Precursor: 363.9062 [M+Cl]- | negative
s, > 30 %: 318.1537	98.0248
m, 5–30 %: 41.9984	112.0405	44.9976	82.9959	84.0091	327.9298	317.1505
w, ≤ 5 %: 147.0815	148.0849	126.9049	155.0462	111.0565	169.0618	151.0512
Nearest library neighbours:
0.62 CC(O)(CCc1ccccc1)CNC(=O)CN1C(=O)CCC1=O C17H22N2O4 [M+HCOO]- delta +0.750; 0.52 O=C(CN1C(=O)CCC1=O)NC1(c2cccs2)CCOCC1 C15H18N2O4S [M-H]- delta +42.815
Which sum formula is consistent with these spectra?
C11H8INOS
What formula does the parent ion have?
C11H8ClINOS-
Which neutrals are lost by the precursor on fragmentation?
ClH (hydrogen chloride) to 327.9298
Any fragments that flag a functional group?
126.9049 = iodide; 41.9984 = cyanate
Which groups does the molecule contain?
amide; benzene ring; thiophene
Which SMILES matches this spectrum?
c1cc(I)ccc1NC(=O)c1cccs1
Which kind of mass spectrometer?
Orbitrap ID-X, MSn scans merged into one pseudo-MS2
Which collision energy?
NCE 15/20/40/60 merged
